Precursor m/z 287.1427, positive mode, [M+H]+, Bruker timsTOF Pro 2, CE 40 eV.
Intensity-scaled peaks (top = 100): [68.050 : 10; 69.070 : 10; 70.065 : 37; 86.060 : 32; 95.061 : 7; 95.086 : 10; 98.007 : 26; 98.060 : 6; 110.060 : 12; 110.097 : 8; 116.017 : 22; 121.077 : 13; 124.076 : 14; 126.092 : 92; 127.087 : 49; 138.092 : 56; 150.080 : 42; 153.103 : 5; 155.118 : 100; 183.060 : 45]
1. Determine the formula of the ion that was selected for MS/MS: C13H23N2O3S+
2. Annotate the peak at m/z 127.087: C6H11N2O+
3. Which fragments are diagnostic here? 70.065 = pyrrolinium (proline/pyrrolidine immonium)
4. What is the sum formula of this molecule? C13H22N2O3S
5. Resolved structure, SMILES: O=C1CCCN1C1CCN(S(=O)(=O)CC2CCC2)C1
